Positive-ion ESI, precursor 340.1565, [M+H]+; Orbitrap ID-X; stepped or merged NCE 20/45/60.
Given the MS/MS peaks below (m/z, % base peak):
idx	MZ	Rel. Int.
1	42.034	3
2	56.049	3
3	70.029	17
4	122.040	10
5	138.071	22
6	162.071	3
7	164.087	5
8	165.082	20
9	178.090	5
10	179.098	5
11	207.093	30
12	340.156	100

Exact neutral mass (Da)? 339.1495
Which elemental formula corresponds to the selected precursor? C18H19FN5O+
To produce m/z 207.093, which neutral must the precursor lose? C7H7N3
So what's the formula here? C18H18FN5O
Sum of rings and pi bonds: 12
Please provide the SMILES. Cc1cn2nc(C(=O)N3CCN(c4ccccc4F)CC3)ccc2n1
